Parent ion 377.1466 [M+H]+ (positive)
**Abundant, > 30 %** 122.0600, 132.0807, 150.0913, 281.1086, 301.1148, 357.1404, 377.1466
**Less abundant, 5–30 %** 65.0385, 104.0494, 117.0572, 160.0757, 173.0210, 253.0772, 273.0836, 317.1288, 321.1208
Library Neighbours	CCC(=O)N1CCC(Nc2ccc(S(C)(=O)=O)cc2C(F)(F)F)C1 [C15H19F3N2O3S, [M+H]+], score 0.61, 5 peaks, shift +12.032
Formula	C20H19F3N2O2
Fragments	357.1404 C20H19F2N2O2+; 321.1208 C17H16F3N2O+; 301.1148 C17H15F2N2O+; 281.1086 C17H14FN2O+; 173.0210 C8H4F3O+; 132.0807 C9H10N+; 122.0600 C7H8NO+; 117.0572 C8H7N+
Smiles	CCC(=O)N1CCCc2ccc(NC(=O)c3ccccc3C(F)(F)F)cc21
Instrument	Orbitrap ID-X, MSn scans merged into one pseudo-MS2
Collision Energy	merged NCE 20/30/40/45/60
